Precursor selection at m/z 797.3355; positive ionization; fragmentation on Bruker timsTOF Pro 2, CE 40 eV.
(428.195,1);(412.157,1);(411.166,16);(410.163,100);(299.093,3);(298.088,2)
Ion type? [2M+Na]+. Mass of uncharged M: 387.1729. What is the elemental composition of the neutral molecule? C19H25N5O2S. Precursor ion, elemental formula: C38H50N10NaO4S2+.
